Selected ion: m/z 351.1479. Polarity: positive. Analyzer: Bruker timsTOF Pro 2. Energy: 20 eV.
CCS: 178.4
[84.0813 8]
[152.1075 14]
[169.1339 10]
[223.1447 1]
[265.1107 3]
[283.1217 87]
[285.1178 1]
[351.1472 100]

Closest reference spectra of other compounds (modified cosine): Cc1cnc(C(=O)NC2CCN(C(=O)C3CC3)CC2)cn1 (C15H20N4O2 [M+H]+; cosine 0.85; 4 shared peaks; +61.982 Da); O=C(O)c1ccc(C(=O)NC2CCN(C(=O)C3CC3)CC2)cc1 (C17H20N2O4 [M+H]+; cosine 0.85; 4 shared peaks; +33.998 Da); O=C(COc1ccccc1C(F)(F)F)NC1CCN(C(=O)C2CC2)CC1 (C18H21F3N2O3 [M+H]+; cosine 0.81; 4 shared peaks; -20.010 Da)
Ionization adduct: [M+H]+
What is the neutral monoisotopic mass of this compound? 350.1397
Molecular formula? C18H23ClN2O3
Interpreted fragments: 283.1217 C14H20ClN2O2+, 169.1339 C9H17N2O+, 152.1075 C9H14NO+, 84.0813 C5H10N+
Signature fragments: 84.0813 = tetrahydropyridinium (piperidine type)
Top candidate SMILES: O=C(CCOc1ccc(Cl)cc1)NC1CCN(C(=O)C2CC2)CC1
